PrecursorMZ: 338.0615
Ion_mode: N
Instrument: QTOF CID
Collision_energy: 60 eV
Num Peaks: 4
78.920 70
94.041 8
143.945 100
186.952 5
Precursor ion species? [M-H]-. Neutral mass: 339.0695. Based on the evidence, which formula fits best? C13H18BrN5O. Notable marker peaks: 78.920 = bromide. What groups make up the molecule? amide; aryl bromide. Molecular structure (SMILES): Brc1cc(C(=O)NCC(C)c2nncn2C)n(CC)c1.
